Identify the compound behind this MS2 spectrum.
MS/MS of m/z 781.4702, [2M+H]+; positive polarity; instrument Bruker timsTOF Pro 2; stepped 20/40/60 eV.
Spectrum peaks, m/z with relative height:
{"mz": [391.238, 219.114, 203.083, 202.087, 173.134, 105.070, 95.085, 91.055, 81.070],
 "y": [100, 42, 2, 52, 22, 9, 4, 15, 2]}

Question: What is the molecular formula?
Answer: C25H30N2O2
Question: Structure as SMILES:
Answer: O=C(NC(c1ccccc1)C1CCCCC1)c1cccc(CN2CCCC2=O)c1
